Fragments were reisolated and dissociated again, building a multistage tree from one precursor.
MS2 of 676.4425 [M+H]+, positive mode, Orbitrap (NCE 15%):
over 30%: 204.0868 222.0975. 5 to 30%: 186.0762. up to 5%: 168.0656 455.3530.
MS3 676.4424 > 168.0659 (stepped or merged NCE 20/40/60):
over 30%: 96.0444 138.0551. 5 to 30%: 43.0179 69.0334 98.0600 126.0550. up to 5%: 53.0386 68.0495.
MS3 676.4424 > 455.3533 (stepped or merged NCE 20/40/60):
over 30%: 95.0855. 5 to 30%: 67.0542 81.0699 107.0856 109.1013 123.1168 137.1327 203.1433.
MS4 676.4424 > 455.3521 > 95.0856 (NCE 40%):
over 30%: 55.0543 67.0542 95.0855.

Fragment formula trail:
C38H62NO9+ -(C30H52O6)-> C8H10NO3+
C38H62NO9+ -(C8H15NO6)-> C30H47O3+ -(C23H36O3)-> C7H11+
Formula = C38H61NO9
Class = Terpene glycosides
Smiles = CC(=O)NC1C(OC2CCC3(C)C(CCC4(C)C3CC=C3C5CC(C)(C)CCC5(C(=O)O)C(O)CC34C)C2(C)C)OC(CO)C(O)C1O
